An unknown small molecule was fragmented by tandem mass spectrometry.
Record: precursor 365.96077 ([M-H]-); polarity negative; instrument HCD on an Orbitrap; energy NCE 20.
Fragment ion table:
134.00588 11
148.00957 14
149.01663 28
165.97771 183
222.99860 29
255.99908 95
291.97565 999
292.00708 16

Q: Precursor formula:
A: C14H9ClN3OS3-
Q: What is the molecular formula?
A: C14H10ClN3OS3
Q: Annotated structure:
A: O=C(CSc1nc2ccccc2s1)NN=Cc1ccc(Cl)s1
Q: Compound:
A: 2-(1,3-benzothiazol-2-ylsulfanyl)-N'-[(E)-(5-chlorothiophen-2-yl)methylidene]acetohydrazide
